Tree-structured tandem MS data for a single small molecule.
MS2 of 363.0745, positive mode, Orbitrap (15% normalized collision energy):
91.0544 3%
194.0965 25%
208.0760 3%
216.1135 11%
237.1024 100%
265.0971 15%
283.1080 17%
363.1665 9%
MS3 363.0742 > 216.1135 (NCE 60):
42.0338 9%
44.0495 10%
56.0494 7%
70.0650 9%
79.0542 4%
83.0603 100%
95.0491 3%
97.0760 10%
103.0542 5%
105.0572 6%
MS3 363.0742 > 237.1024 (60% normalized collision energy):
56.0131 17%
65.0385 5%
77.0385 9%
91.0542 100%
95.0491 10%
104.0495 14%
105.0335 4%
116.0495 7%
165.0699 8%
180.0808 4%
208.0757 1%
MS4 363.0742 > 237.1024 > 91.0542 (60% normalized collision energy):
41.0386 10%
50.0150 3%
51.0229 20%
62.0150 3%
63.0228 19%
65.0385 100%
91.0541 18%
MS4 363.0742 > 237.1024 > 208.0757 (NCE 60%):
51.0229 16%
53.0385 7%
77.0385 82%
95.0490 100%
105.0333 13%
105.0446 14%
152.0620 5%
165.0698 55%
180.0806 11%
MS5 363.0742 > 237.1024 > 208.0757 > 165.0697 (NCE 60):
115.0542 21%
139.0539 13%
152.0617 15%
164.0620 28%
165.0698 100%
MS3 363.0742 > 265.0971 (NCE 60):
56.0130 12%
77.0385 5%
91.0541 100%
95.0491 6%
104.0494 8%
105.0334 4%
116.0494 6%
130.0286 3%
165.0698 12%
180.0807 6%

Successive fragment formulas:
C16H16N2O6P+ -(CH3O5P)-> C15H13N2O+ -(C8H6N2O)-> C7H7+
C16H16N2O6P+ -(CH3O5P)-> C15H13N2O+ -(CH3N)-> C14H10NO+ -(CHNO)-> C13H9+
C16H16N2O6P+ -(H3O4P)-> C16H13N2O2+
{"adduct": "[M+H]+", "formula": "C16H15N2O6P", "smiles": "O=C1NC(c2ccccc2)(c2ccccc2)C(=O)N1COP(=O)(O)O", "name": "Fosphenytoin"}
